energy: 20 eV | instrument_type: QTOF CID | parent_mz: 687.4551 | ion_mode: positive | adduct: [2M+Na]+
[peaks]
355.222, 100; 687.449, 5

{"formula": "C17H28N6O"}
